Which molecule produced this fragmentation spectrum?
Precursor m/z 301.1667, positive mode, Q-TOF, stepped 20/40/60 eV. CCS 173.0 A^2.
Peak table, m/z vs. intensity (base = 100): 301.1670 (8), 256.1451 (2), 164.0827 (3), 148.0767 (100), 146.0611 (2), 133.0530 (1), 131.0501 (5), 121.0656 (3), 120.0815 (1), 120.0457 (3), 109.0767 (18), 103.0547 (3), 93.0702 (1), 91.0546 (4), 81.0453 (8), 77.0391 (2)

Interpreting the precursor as [M+H]+ gives M = 301.1667 - 1.0073, i.e. 300.1594 Da.
Mass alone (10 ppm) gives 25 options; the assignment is C16H20N4O2, error +2.7 ppm, RDBE 9.
Working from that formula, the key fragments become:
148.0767 C9H10NO+, loss of C7H11N3O
131.0501 C9H7O+, loss of C7H14N4O
109.0767 C6H9N2+, loss of C10H12N2O2
103.0547 C8H7+, loss of C8H14N4O2
91.0546 C7H7+, loss of C9H14N4O2; benzyl/tropylium
81.0453 C4H5N2+, loss of C12H16N2O2
Bond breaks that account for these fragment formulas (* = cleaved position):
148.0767 *C1NCCOc2ccccc21
109.0767 *Cc1ccnn1CC
Assigned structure C1(C(=O)NCc2ccnn2CC)NCCOc2ccccc21; molecular formula C16H20N4O2.
